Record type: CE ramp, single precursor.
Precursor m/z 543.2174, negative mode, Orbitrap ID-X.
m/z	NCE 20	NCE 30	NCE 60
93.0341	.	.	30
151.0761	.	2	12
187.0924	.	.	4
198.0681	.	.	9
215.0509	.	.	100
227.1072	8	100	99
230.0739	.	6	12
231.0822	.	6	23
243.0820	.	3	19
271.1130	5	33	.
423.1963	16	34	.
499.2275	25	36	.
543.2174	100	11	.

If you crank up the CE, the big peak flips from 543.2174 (C33H32FO6-) to 215.0509 (C13H8FO2-).
Question: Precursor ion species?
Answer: [M-H]-
Question: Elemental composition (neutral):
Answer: C33H33FO6
Question: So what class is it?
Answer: Benzene and substituted derivatives / Diphenylethers
Question: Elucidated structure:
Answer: CCCc1c(OCCCOc2cc(O)c(-c3ccc(F)cc3)cc2CC)cccc1Oc1ccccc1C(=O)O
Question: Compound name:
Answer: Etalocib
